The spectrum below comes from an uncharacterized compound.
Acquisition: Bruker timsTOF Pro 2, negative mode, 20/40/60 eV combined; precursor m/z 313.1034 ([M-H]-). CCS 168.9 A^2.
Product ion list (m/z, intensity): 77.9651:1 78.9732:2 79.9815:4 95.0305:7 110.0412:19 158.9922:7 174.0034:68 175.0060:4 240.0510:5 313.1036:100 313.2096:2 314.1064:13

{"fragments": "240.0510 C11H11FNO2S-, 174.0034 C6H5FNO2S-, 158.9922 C6H4FO2S-, 95.0305 C6H4F-, 79.9815 H2NO2S-", "formula": "C14H19FN2O3S", "smiles": "O=S(=O)(NC1(C(=O)NCC)CCCC1)c1ccc(F)cc1"}
